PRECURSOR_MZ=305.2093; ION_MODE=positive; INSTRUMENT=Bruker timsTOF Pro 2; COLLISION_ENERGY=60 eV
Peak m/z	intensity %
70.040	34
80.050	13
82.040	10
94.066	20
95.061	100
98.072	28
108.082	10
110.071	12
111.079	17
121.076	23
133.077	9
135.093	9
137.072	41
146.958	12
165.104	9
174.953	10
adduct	[M+H]+
neutral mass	304.2012
precursor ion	C15H25N6O+
fragments	137.072 C7H9N2O+; 121.076 C7H9N2+; 111.079 C7H11O+; 98.072 C4H8N3+; 95.061 C5H7N2+; 94.066 C6H8N+; 80.050 C5H6N+; 70.040 C2H4N3+
formula	C15H24N6O
rdbe	7
groups	secondary amine; pyrazole
smiles	CCn1nncc1CNCC1CCCOC1c1cnn(C)c1
